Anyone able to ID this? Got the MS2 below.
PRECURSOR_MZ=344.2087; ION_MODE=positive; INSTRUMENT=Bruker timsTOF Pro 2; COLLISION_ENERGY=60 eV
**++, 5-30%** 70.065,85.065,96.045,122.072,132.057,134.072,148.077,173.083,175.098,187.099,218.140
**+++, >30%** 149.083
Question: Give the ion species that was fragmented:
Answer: [M+H]+
Question: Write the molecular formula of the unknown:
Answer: C18H25N5O2
Question: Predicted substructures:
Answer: amide; aniline nitrogen; pyrrolidine; imidazole
Question: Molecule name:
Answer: 1-[3-({2-methylimidazo[1,2-b]pyridazin-6-yl}amino)pyrrolidin-1-yl]-2-(oxan-2-yl)ethan-1-one
Question: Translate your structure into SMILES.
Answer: c1c(C)nc2ccc(NC3CCN(C(=O)CC4CCCCO4)C3)nn12
